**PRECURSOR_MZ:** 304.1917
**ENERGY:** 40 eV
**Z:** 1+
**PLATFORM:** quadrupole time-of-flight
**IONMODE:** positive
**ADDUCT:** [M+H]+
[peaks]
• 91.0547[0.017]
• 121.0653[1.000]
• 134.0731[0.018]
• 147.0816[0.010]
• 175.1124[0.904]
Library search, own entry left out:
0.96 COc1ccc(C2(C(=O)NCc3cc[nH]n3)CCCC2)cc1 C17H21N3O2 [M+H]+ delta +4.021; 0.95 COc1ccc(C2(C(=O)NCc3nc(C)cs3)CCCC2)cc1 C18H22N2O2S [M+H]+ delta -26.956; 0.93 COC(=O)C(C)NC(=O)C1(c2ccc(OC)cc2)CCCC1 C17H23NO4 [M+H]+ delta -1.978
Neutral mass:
303.1834
Formulas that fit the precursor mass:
C11H25N7OS (+1.0 ppm), C18H25NO3 (+3.2 ppm), C16H27F2NS (+3.9 ppm), C8H23F2N7O3 (+4.5 ppm), C12H26N5O2P (+6.6 ppm); 12 CHNOPSFCl formulas within 10 ppm
Formula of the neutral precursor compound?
C18H25NO3
Can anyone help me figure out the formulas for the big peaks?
175.1124 C12H15O+, 121.0653 C8H9O+
Can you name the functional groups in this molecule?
amide, methoxy, benzene ring
Structure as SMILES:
C1(C(=O)NCC2CCCO2)(c2ccc(OC)cc2)CCCC1
